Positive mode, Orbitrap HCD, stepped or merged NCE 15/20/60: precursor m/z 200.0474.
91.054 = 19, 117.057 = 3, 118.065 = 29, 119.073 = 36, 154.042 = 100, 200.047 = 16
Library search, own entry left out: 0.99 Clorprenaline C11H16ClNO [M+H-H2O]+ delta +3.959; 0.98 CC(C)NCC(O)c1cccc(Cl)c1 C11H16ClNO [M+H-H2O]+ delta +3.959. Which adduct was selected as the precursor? [M+H]+. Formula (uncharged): C9H10ClNO2. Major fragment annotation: 154.042 C8H9ClN+; 119.073 C8H9N+; 118.065 C8H8N+. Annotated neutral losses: CH2O2 (formic acid (or H2O + CO)) to 154.042. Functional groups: carboxylic acid, primary amine, benzene ring, aryl chloride. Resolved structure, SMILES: NC(Cc1ccccc1Cl)C(=O)O.
